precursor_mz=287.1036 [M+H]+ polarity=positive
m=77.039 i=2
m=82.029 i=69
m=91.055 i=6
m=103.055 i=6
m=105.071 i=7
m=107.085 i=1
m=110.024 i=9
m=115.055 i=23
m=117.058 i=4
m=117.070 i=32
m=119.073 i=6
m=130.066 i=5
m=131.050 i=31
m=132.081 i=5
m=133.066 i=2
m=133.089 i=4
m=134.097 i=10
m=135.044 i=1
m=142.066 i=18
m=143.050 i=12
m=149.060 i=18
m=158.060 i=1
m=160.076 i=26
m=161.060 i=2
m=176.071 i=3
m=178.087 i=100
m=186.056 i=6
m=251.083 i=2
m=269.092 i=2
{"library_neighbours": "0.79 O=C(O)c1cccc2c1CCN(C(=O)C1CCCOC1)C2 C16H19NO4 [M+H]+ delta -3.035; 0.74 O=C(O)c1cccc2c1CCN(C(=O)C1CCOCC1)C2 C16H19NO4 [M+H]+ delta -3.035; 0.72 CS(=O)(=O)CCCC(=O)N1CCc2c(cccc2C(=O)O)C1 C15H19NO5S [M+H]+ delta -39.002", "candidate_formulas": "C7H16ClFN6O3 (+2.4 ppm), C15H14N2O4 (+3.4 ppm), C10H15ClN6O2 (+6.4 ppm), C8H11FN8O3 (+8.8 ppm); 38 CHNOPSFCl formulas within 10 ppm", "formula": "C15H14N2O4", "fragments": "178.087 C10H12NO2+, 160.076 C10H10NO+, 131.050 C9H7O+, 117.070 C9H9+, 82.029 C4H4NO+", "smiles": "O=C(O)c1ccc2c(c1)CN(C(=O)Cc1ccon1)CC2", "name": "2-[2-(1,2-oxazol-3-yl)acetyl]-1,2,3,4-tetrahydroisoquinoline-7-carboxylic acid", "instrument": "Bruker timsTOF Pro 2", "collision_energy": "40 eV"}
